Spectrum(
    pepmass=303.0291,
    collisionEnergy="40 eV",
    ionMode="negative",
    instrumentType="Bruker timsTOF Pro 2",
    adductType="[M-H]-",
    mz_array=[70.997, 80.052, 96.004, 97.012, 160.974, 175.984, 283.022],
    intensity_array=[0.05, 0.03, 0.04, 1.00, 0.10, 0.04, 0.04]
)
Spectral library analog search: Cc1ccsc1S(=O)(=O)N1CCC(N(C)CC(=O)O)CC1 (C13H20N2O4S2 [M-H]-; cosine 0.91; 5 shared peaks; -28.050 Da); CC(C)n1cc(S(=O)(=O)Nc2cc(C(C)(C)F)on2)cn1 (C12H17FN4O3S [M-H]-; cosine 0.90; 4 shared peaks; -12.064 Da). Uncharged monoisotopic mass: 304.0352. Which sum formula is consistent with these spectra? C11H13FN2O3S2. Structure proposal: Cc1ccsc1S(=O)(=O)Nc1cc(C(C)(C)F)on1.
